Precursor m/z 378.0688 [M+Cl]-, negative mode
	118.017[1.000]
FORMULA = C17H17N3O3S
GROUPS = sulfonamide, benzene ring, pyridine
SMILES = Cc1ccc2c(c1)CCC2NS(=O)(=O)c1cnc2onc(C)c2c1
INSTRUMENT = Orbitrap ID-X
COLLISION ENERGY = 60% (normalized)
